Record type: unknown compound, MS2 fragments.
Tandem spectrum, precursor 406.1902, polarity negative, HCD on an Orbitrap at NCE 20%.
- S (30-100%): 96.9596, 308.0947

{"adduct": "[M+Cl]-", "neutral_mass": "371.2209", "precursor_ion": "C21H29ClN3O3-", "formula": "C21H29N3O3", "rdbe": "9", "groups": "amide; alcohol; benzene ring; pyrazole", "smiles": "c1ccc(CC(=O)NC2CC(Cn3cccn3)CC2O)c(COC(C)C)c1"}
